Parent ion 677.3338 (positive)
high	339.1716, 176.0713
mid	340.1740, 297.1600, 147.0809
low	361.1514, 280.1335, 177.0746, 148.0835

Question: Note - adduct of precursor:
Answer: [2M+H]+
Question: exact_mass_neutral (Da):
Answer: 338.1630
Question: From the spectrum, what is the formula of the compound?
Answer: C20H22N2O3
Question: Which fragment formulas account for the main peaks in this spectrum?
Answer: 339.1716 C20H23N2O3+; 297.1600 C18H21N2O2+; 176.0713 C10H10NO2+; 147.0809 C10H11O+
Question: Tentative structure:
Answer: c1cc2c(cc1CCNC(=O)c1cccc(CNC(C)=O)c1)CCO2
Question: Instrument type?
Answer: Bruker timsTOF Pro 2
Question: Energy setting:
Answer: 40 eV
Question: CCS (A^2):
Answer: 251.1
